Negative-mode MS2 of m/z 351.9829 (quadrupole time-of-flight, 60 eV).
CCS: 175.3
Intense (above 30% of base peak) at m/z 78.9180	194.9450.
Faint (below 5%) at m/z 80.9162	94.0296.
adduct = [M-H]-
formula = C14H12BrNO5
smiles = O=C(O)C1COCCN1C(=O)c1cc2cc(Br)ccc2o1
